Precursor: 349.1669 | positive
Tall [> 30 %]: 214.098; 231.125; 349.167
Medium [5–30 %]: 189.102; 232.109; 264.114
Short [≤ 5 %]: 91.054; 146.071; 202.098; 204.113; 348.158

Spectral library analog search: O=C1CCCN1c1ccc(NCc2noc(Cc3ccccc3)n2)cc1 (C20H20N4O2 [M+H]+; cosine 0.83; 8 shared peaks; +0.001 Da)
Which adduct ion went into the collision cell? [M+H]+
Candidate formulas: C13H20N10S (+0.9 ppm), C20H20N4O2 (+2.9 ppm), C12H25ClN8S (-4.4 ppm), C15H21ClN8 (+5.3 ppm), C15H20F4N4O (+6.6 ppm); 60 CHNOPSFCl formulas within 10 ppm
State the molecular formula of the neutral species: C20H20N4O2
For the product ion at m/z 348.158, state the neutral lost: H
Which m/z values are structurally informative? 91.054 = benzyl/tropylium
Annotated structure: O=C(Nc1ccc(NCc2noc(Cc3ccccc3)n2)cc1)C1CC1
Which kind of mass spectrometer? Bruker timsTOF Pro 2
Which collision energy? 20 eV
Collision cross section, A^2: 194.4
